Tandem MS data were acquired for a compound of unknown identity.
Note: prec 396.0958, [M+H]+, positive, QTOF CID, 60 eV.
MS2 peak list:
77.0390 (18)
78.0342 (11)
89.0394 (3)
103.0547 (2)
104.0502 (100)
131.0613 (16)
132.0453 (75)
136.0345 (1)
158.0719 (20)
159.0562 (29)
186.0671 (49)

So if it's [M+H]+, the molecule itself is 396.0958 - 1.0073 = 395.0885 Da.
Of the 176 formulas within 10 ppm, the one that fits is C19H17N5OS2 (+2.7 ppm, RDBE 14).
Formulas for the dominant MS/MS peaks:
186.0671 C10H8N3O+, loss of C9H10N2S2
158.0719 C9H8N3+, loss of C10H10N2OS2
132.0453 C8H6NO+, loss of C11H12N4S2
104.0502 C7H6N+, loss of C12H12N4OS2
77.0390 C6H5+, loss of C13H13N5OS2; phenyl
Substructures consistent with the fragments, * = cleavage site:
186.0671 *C(=O)c1ccc(-n2cncn2)cc1C
158.0719 *c1ccc(-n2cncn2)cc1C
132.0453 *NC(=O)c1ccc(*)cc1C
Compound: c1ncnn1-c1ccc(C(=O)Nc2nc(-c3ccc(C)s3)c(C)s2)c(C)c1; Formula: C19H17N5OS2
